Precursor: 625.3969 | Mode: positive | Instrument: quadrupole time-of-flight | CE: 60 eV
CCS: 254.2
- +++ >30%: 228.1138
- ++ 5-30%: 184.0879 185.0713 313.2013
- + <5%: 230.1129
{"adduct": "[2M+H]+", "fragments": "313.2013 C18H25N4O+, 228.1138 C13H14N3O+, 185.0713 C11H9N2O+, 184.0879 C11H10N3+", "formula": "C18H24N4O", "smiles": "CN1CCN(C(=O)c2cc(Cc3ccccc3)n[nH]2)C(C)(C)C1", "name": "1-(3-benzyl-1H-pyrazole-5-carbonyl)-2,2,4-trimethylpiperazine"}
